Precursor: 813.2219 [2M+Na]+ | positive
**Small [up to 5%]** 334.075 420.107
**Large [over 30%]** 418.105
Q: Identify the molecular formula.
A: C17H21N3O6S
Q: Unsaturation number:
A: 9
Q: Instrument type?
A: Bruker timsTOF Pro 2
Q: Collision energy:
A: 60 eV
Q: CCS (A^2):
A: 272.2
